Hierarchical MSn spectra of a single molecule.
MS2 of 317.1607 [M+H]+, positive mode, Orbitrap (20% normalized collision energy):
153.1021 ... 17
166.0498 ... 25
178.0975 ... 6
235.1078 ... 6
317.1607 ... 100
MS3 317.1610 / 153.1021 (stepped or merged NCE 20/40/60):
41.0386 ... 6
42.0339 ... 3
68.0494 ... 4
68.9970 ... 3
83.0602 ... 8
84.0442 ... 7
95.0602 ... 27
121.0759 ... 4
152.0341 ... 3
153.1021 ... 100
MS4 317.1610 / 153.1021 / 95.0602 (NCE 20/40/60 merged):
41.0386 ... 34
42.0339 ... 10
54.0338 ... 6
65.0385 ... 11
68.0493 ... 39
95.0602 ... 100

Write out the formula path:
C16H21N4O3+, minus C8H8N2O2 gives C8H13N2O+, minus C3H6O gives C5H7N2+
Q: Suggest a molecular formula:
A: C16H20N4O3
Q: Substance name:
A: 4-methoxy-1-methyl-5-{3-[(4-methyl-1H-pyrazol-1-yl)methyl]azetidine-1-carbonyl}-1,2-dihydropyridin-2-one
Q: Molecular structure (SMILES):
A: COc1cc(=O)n(C)cc1C(=O)N1CC(Cn2cc(C)cn2)C1
